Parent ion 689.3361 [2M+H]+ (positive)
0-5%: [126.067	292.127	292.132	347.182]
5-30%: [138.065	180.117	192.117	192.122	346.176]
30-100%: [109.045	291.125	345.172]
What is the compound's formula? C18H21FN4O2
Can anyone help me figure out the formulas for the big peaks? 345.172 C18H22FN4O2+; 291.125 C14H16FN4O2+; 109.045 C7H6F+
Output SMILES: O=C(C1CCc2n[nH]c(=O)n2C1)N(Cc1ccccc1F)CC1CC1
Instrument: Bruker timsTOF Pro 2
CE: 60 eV
CCS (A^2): 262.6
